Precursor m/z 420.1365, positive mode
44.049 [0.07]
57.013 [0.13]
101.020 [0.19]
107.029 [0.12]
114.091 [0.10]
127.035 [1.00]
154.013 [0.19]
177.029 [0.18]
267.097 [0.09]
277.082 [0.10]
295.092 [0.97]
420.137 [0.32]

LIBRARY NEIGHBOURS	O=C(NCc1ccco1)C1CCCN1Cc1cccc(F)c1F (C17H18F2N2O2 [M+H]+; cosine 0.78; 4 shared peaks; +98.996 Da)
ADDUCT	[M+H]+
NEUTRAL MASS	419.1293
CANDIDATE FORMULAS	C20H19F2N3O5 (-0.1 ppm), C12H24Cl2F5N5O (+3.4 ppm), C16H21N9OS2 (-4.4 ppm); 95 CHNOPSFCl formulas within 5 ppm
FORMULA	C20H19F2N3O5
PRECURSOR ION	C20H20F2N3O5+
FRAGMENTS	277.082 C13H13N2O5+, 177.029 C8H5N2O3+, 127.035 C7H5F2+, 114.091 C6H12NO+, 107.029 C7H4F+, 44.049 C2H6N+
SMILES	c1(F)ccc(CNC(=O)c2cn3c(c(O)c2=O)C(=O)N2C(C)CCOC2C3)c(F)c1
NAME	Dolutegravir
INSTRUMENT	Orbitrap ID-X, MSn scans merged into one pseudo-MS2
COLLISION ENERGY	merged NCE 20/30/40/45/60
